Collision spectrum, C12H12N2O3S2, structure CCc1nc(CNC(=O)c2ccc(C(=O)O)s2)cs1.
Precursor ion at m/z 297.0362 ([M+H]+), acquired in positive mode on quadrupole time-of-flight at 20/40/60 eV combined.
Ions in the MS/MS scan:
70.996 17
82.996 3 C4H3S+
110.990 11 C5H3OS+
126.038 100 C6H8NS+
154.980 22 C6H3O3S+
297.037 18 C12H13N2O3S2+
